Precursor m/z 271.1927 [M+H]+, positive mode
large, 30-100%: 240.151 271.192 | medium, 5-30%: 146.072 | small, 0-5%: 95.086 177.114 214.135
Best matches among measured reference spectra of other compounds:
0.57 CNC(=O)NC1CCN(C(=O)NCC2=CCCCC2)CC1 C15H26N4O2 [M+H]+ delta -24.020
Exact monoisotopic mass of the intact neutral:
270.1844
Possible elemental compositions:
C13H23FN4O (-0.6 ppm), C15H27ClN2 (-3.2 ppm), C16H22N4 (+3.6 ppm), C10H24F2N4O2 (-4.8 ppm), C15H26O4 (+8.6 ppm); 6 CHNOPSFCl formulas within 10 ppm
What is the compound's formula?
C16H22N4
Main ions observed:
240.151 C15H18N3+; 146.072 C8H8N3+
What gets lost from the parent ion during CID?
CH5N (methylamine) to 240.151
Identify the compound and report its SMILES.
CN1CCN(c2ccc(C#N)cn2)CC12CCCCC2
Which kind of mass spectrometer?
Bruker timsTOF Pro 2
Collision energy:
20 eV
CCS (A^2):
168.9
